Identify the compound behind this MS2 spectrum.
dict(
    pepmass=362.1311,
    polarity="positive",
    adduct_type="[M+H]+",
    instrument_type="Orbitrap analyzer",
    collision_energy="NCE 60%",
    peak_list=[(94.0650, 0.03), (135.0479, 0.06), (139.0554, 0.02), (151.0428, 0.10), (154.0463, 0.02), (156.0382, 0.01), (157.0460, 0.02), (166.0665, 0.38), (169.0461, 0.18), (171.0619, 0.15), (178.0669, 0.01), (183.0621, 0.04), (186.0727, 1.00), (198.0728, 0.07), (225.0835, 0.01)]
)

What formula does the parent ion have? C18H18F2N3O3+. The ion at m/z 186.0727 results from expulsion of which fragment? C9H8N2O2. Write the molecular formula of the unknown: C18H17F2N3O3. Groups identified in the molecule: lactam; methoxy; urea; benzene ring; aryl fluoride. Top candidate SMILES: COc1cc(F)c(C2CNC(=O)C2NC(=O)Nc2ccccc2)c(F)c1.
